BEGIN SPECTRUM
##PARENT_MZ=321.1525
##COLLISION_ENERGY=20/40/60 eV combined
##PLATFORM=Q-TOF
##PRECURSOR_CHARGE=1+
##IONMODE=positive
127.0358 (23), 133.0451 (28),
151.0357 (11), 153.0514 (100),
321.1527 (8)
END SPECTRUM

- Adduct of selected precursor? [M+H]+
- What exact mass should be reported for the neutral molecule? 320.1449
- Candidate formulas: C11H24N6OS2 (-0.2 ppm), C16H18F2N4O (+1.1 ppm), C10H20N6O6 (+2.5 ppm), C14H23F2N2O2P (-4.1 ppm), C13H25ClN4OS (+4.6 ppm); 38 CHNOPSFCl formulas within 10 ppm
- Top-ranked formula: C16H18F2N4O
- Enter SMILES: N1(CC=Cc2ccc(F)cc2F)CCC(O)(Cn2ccnn2)C1
